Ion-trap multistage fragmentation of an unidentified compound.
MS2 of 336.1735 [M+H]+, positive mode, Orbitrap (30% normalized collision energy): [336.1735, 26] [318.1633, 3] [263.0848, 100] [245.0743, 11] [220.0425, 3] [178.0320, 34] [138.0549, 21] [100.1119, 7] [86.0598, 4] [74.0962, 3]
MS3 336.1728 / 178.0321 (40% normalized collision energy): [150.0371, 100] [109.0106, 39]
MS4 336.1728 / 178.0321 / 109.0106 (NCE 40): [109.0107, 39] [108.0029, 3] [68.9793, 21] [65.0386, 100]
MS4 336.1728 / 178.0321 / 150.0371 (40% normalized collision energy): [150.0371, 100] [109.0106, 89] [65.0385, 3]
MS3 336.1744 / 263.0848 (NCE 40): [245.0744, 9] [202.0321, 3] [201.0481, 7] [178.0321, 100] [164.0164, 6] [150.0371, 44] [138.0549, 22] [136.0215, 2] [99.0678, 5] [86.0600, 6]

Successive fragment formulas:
C17H26N3O2S+, minus C8H18N2O gives C9H8NOS+, minus C3H3NO gives C6H5S+
C17H26N3O2S+, minus C8H18N2O gives C9H8NOS+, minus CO gives C8H8NS+
C17H26N3O2S+, minus C4H11N gives C13H15N2O2S+
Which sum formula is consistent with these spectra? C17H25N3O2S. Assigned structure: CCN(CC)CCNC(=O)CC1CSc2ccccc2NC1=O.
